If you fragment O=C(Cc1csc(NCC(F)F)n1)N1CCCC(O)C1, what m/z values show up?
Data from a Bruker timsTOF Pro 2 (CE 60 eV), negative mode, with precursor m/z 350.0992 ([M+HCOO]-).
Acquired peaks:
68.982	5
69.988	5
96.976	6
97.993	5
108.985	5	C4HN2S-
135.003	9
137.989	100	C5H2N2OS-
162.999	28
